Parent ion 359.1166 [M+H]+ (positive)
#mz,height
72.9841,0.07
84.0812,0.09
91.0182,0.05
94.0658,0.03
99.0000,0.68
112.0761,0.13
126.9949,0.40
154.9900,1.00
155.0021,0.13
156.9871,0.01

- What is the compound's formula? C19H19ClN2O3
- What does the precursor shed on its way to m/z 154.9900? C12H16N2O
- Candidate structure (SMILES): O=C(Nc1ccccc1)C1CCN(C(=O)c2ccc(O)c(Cl)c2)CC1
- Which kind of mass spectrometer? Bruker timsTOF Pro 2
- Which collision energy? 60 eV
- Collision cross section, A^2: 187.6
